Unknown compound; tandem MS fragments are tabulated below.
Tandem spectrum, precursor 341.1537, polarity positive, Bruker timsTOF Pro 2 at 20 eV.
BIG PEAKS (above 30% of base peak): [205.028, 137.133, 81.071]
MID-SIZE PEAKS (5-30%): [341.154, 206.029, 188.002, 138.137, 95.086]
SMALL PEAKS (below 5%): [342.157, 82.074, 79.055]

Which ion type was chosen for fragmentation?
[M+H]+
Precursor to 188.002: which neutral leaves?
C10H19N
What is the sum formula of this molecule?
C16H24N2O4S
Rings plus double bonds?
6
Chemical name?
2-(methanesulfonylmethyl)-N-{1,7,7-trimethylbicyclo[2.2.1]heptan-2-yl}-1,3-oxazole-4-carboxamide
Propose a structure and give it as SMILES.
CC1(C)C2CCC1(C)C(NC(=O)c1coc(CS(C)(=O)=O)n1)C2
